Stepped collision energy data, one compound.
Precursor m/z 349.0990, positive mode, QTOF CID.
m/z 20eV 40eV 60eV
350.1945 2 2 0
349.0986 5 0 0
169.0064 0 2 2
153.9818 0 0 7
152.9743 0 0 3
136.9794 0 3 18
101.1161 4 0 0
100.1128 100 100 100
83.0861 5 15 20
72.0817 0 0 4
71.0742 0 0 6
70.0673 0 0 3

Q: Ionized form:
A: [M+H]+
Q: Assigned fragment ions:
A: 136.9794 C7H2ClO+, 100.1128 C6H14N+, 83.0861 C6H11+
Q: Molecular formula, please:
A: C14H21ClN2O4S
Q: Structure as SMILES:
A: CCC(CC)(CN)NS(=O)(=O)c1ccc(C(=O)OC)c(Cl)c1
